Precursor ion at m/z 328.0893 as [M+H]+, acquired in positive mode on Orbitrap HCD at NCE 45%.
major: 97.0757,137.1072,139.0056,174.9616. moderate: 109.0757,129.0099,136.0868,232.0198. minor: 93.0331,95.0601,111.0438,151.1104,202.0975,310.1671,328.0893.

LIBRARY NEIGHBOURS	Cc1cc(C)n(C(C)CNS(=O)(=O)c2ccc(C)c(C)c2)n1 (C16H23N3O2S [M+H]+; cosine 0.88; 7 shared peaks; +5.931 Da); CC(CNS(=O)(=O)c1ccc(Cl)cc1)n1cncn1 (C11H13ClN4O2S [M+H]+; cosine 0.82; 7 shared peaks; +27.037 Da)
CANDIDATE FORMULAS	C10H11F2N9S (-1.8 ppm), C12H14F5N3S (-2.6 ppm), C14H18ClN3O2S (+3.7 ppm); 37 CHNOPSFCl formulas within 5 ppm
FORMULA	C14H18ClN3O2S
FRAGMENTS	174.9616 C6H4ClO2S+; 137.1072 C8H13N2+; 97.0757 C5H9N2+
SMILES	S(=O)(=O)(NC(C)Cn1nc(C)cc1C)c1ccc(Cl)cc1
